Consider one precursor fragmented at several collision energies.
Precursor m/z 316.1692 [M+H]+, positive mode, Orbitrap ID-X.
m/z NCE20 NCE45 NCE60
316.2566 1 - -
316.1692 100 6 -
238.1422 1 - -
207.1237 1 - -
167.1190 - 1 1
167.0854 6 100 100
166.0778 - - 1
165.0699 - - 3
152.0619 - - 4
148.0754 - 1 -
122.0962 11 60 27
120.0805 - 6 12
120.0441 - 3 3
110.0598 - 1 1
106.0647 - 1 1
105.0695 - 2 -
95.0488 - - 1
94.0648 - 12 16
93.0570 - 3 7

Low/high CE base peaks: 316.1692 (C22H22NO+) / 167.0854 (C13H11+).
FORMULA: C22H21NO
SMILES: CCN(C(=O)Cc1ccc(-c2ccccc2)cc1)c1ccccc1
NAME: 2-[1,1'-biphenyl]-4-yl-N-ethyl-N-phenylacetamide
